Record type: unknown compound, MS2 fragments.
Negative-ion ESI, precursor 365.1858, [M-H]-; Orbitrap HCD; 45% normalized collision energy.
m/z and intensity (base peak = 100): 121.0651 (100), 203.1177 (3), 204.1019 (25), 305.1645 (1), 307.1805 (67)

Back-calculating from [M-H]-, 365.1858 + 1.0073 yields a neutral mass of 366.1931 Da.
The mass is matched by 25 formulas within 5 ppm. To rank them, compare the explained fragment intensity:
C16H27N6O2P -0.6 ppm, 100%
C15H23FN8O2 +0.8 ppm, 100%
C22H26N2O3 -3.5 ppm, 100%
Coverage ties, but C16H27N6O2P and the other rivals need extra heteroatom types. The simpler C22H26N2O3 is right (-3.5 ppm; RDBE 11).
Subformula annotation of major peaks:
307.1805 C20H23N2O-, loss of C2H2O2
121.0651 C8H9O-, loss of C14H16N2O2
Fragments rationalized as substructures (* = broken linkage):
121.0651 *Oc1cccc(CC)c1
Conclusion: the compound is CCc1cccc(OCC(=O)Nc2cccc(C(=O)N3CCCCC3)c2)c1, formula C22H26N2O3.
